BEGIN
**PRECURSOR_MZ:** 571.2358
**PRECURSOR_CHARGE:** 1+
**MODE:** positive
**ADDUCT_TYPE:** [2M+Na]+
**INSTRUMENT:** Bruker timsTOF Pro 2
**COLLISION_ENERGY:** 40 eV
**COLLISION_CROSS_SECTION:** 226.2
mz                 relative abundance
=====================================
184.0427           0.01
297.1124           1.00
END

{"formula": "C14H15FN4O", "fragments": "297.1124 C14H15FN4NaO+"}
